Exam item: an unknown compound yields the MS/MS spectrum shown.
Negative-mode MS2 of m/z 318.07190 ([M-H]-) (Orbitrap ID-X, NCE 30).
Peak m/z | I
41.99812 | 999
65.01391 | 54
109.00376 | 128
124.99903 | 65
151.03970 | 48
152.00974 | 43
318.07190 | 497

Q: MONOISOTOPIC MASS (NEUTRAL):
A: 319.0804
Q: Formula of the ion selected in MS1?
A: C14H12N3O6-
Q: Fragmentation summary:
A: 152.00974 C5H2N3O3-, 124.99903 C4HN2O3-, 109.00376 C4HN2O2-, 65.01391 C3HN2-, 41.99812 CNO-
Q: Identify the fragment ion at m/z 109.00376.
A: C4HN2O2-
Q: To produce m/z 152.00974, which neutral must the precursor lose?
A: C9H10O3
Q: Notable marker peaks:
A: 41.99812 = cyanate
Q: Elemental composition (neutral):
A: C14H13N3O6
Q: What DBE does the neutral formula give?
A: 10
Q: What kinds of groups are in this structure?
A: methoxy, nitro, benzene ring, pyrimidine
Q: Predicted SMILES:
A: COc1ccc(C=Cc2[nH]c(=O)[nH]c(=O)c2[N+](=O)[O-])cc1OC
Q: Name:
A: S.pombe lumazine synthase-IN-1
